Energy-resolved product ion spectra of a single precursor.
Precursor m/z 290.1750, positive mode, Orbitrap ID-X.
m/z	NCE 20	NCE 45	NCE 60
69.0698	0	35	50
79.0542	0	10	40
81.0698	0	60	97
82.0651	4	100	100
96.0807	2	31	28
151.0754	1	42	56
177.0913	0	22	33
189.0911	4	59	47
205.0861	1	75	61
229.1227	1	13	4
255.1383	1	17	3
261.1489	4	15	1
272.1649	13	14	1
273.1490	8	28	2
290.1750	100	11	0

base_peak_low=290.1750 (C17H24NO3+); base_peak_high=82.0651 (C5H8N+)
Ionized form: [M+H]+. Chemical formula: C17H23NO3. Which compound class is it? Benzenoids > Indanes > Indanones. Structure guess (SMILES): COc1cc2c(cc1OC)C(=O)C(CC1CCNCC1)C2.
